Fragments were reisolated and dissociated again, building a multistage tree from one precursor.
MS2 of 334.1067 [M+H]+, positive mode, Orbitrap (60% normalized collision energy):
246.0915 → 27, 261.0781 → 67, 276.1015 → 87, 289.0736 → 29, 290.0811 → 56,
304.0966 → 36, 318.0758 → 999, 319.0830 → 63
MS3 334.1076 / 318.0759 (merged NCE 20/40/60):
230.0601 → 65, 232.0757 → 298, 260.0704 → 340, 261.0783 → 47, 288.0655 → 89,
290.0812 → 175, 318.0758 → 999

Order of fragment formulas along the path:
C20H16NO4+, minus CH4 gives C19H12NO4+
{"formula": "C20H15NO4", "np_class": "Alkaloids / Tyrosine alkaloids / Isoquinoline alkaloids", "smiles": "CN1Cc2c(ccc3c2OCO3)-c2ccc3cc4c(cc3c21)OCO4", "name": "Dihydrosanguinarine", "main_family": "Papaveraceae"}
